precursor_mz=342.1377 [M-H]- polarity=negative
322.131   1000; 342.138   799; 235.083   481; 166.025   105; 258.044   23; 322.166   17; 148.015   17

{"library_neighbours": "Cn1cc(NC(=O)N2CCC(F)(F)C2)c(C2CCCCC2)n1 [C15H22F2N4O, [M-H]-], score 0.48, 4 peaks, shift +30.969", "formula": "C14H19F2N5O3", "fragments": "322.131 C14H17FN5O3-; 235.083 C10H11N4O3-", "neutral_losses": "FH (hydrogen fluoride) to 322.131", "rdbe": "7", "smiles": "O=C(Cn1cc(NC(=O)N2CCC(F)(F)C2)cn1)N1CCOCC1", "instrument": "Orbitrap ID-X", "collision_energy": "NCE 20"}
